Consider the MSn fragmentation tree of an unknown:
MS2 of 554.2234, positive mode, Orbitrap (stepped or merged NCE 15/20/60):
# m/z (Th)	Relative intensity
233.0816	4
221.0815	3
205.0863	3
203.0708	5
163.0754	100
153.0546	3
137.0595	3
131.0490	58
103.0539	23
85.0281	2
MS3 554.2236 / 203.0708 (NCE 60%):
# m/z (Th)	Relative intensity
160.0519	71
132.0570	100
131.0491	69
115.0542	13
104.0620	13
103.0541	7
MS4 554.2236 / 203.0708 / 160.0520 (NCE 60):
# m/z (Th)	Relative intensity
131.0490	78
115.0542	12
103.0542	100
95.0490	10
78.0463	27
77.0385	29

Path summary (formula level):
C26H36NO12+, minus C14H25NO9 gives C12H11O3+, minus C2H3O gives C10H8O2+
{"adduct": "[M+NH4]+", "formula": "C26H32O12", "np_class": "Shikimates and Phenylpropanoids; Lignans; Furofuranoid lignans", "smiles": "COc1cc(C2OCC3C(c4ccc(OC5OC(CO)C(O)C(O)C5O)c(OC)c4)OCC23O)ccc1O", "name": "8-Hydroxypinoresinol 4'-glucoside", "reported_from": "Valeriana prionophylla, Eucommia ulmoides"}
